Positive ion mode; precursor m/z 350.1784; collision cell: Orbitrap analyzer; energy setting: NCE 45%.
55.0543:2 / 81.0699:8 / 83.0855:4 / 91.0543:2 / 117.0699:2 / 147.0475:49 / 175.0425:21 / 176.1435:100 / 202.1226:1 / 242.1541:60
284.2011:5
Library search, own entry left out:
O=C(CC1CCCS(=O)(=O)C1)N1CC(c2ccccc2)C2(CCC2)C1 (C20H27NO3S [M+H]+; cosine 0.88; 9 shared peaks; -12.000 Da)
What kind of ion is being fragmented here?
[M+H]+
Computed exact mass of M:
349.1712
Possible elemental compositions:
C19H27NO3S (-0.1 ppm), C11H23N7O6 (+0.4 ppm), C17H29F2NS2 (+0.5 ppm), C9H23ClF3N9 (-1.7 ppm), C14H27F4NO2S (+3.6 ppm); 18 CHNOPSFCl formulas within 5 ppm
Formula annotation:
C19H27NO3S
Inferred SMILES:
O=C(CC1CCCS(=O)(=O)C1)N1CCC(Cc2ccccc2)CC1
